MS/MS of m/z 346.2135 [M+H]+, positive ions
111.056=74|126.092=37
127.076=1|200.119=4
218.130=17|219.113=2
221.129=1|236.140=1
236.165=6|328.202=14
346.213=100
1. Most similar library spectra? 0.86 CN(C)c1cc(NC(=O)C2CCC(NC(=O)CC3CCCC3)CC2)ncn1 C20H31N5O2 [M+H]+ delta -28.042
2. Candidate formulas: C11H29ClFN7O2 (+2.0 ppm), C19H27N3O3 (+2.8 ppm), C12H24FN9O2 (+7.3 ppm), C24H27NO (-8.8 ppm); 27 CHNOPSFCl formulas within 10 ppm
3. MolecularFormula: C19H27N3O3
4. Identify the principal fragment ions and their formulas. 328.202 C19H26N3O2+; 236.165 C14H22NO2+; 218.130 C12H16N3O+; 200.119 C12H14N3+; 126.092 C7H12NO+; 111.056 C5H7N2O+
5. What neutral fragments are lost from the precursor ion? H2O (water) to 328.202
6. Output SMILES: O=C(CC1CCCC1)NC1CCC(C(=O)Nc2cnccc2O)CC1
7. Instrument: Bruker timsTOF Pro 2
8. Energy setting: 20 eV
9. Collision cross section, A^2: 187.7
